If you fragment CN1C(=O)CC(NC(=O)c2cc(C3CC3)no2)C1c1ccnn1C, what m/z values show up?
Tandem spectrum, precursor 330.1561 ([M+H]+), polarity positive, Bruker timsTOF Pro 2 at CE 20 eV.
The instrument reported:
+++ (>30%)	248.1038, 271.1195, 299.1144, 330.1565
++ (5-30%)	178.0979, 206.0937, 273.1350
+ (<5%)	136.0395, 177.1143, 220.1084
